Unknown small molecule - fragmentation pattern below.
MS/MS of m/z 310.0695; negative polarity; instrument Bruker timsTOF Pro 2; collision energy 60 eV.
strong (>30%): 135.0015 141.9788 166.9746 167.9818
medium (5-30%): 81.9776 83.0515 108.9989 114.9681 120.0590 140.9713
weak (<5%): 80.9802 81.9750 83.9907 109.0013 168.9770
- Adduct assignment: [M-H]-
- Neutral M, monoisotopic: 311.0762
- State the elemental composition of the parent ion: C13H16N3O2S2-
- Fragment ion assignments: 167.9818 C6H4N2S2-; 166.9746 C6H3N2S2-; 141.9788 C5H4NS2-; 140.9713 C5H3NS2-; 83.0515 C5H7O-
- Assign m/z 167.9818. C6H4N2S2-
- Loss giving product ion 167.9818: C7H12NO2
- Predicted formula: C13H17N3O2S2
- Rings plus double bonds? 7
- Annotated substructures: alcohol; urea; pyrrolidine; thiophene; thiazole
- Putative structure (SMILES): Cc1cc2sc(NC(=O)N3CCC(C(C)O)C3)nc2s1
